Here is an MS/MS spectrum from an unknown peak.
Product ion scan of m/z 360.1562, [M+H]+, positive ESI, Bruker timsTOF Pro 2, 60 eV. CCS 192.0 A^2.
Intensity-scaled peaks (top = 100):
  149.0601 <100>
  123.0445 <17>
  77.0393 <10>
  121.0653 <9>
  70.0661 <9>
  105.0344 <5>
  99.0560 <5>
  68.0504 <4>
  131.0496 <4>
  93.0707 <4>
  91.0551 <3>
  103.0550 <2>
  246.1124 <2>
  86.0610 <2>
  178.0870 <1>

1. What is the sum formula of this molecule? C18H21N3O5
2. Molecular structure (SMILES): c1(OC2CN(C(=O)Cc3ccc4c(c3)OCCO4)CC2O)cnn(C)c1
